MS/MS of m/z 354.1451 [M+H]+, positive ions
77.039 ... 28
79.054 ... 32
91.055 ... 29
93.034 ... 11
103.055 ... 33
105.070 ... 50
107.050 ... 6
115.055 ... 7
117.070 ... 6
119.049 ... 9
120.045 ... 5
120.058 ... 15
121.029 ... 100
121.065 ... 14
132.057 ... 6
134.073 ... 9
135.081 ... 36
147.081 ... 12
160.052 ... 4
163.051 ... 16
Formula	C19H19N3O4
Fragments	135.081 C9H11O+, 105.070 C8H9+, 103.055 C8H7+
Diagnostic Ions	121.065 = methoxybenzyl, 91.055 = benzyl/tropylium, 77.039 = phenyl
Smiles	COc1ccc(CCNC(=O)COc2ccc(-c3nnco3)cc2)cc1
Instrument	Bruker timsTOF Pro 2
Collision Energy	60 eV
Ccs	172.0
